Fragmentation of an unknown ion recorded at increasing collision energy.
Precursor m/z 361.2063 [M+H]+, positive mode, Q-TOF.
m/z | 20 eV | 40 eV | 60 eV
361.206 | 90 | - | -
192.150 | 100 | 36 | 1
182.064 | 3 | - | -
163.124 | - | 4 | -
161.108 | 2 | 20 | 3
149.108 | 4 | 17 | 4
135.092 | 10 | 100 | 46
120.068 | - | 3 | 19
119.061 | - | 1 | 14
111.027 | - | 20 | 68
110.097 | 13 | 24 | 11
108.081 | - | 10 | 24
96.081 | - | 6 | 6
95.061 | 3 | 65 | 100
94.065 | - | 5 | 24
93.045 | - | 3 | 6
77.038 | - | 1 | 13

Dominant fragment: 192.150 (C11H18N3+) at low energy, 95.061 (C5H7N2+) at high energy.
Question: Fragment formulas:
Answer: 192.150 C11H18N3+; 161.108 C10H13N2+; 149.108 C9H13N2+; 135.092 C8H11N2+; 120.068 C7H8N2+; 119.061 C7H7N2+; 111.027 C6H7S+; 110.097 C7H12N+
Question: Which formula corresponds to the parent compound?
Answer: C19H28N4OS
Question: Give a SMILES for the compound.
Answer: CC(C(=O)N(C)CC1CCCN(C)C1c1cnn(C)c1)c1cccs1
